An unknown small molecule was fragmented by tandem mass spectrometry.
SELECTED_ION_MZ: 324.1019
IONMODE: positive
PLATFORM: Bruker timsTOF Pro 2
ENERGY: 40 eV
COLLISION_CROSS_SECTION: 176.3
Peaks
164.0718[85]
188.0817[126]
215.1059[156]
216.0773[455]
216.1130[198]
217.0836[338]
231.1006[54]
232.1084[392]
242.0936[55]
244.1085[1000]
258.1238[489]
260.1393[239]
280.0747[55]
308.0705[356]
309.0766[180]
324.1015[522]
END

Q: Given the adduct [M+H]+, what is the neutral mass? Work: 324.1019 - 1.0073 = 323.0946 Da.
Mass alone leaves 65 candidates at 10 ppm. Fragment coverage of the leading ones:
C13H15FN5O2P -0.4 ppm, 66%
C14H17N3O4S +2.0 ppm, 84%
C9H12F3N7O3 -2.3 ppm, 60%
C11H15F6NO3 -3.1 ppm, 59%
C10H16F2N5O3P -3.9 ppm, 57%
The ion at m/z 258.1238 discriminates the candidates: C14H17N3O4S gives C14H16N3O2+, while C13H15FN5O2P offers no subformula.
Note: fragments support C14H17N3O4S best. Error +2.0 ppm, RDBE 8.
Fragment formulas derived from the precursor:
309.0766 C13H15N3O4S+, loss of a methyl radical (CH3)
308.0705 C13H14N3O4S+, loss of CH4
260.1393 C14H18N3O2+, loss of sulfur dioxide (O2S)
258.1238 C14H16N3O2+, loss of H2O2S
244.1085 C13H14N3O2+, loss of CH4O2S
232.1084 C12H14N3O2+, loss of C2H4O2S
216.1130 C12H14N3O+, loss of C2H4O3S
216.0773 C11H10N3O2+, loss of C3H8O2S
188.0817 C10H10N3O+, loss of C4H8O3S
Here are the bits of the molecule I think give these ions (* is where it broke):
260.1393 *CCc1nnc(-c2ccc(OC)c(OC)c2)n1CC*
258.1238 *CCc1nnc(-c2ccc(OC)c(OC)c2)n1CC*
This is 3-(3,4-dimethoxyphenyl)-5H,6H,8H,9H-7lambda6-[1,2,4]triazolo[4,3-d][1,4]thiazepine-7,7-dione (C14H17N3O4S): COc1ccc(-c2nnc3n2CCS(=O)(=O)CC3)cc1OC
